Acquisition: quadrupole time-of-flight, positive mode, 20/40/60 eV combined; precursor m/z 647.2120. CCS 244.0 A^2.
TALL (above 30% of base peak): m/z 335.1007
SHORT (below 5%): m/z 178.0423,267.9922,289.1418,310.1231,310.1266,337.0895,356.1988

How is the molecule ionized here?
[2M+Na]+
Best-fit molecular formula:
C17H16N2O4
What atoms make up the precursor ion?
C34H32N4NaO8+
